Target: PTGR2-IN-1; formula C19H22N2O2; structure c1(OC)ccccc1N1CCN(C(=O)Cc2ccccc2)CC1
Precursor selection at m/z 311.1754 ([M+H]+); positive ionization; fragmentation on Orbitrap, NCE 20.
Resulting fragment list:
s, 30-100% | 188.107 [C12H14NO+]	193.134 [C11H17N2O+]	268.134 [C17H18NO2+]	311.176 [C19H23N2O2+]
m, 5-30% | 91.054 [C7H7+]	150.091 [C9H12NO+]
w, 0-5% | 162.092 [C10H12NO+]	191.118 [C11H15N2O+]
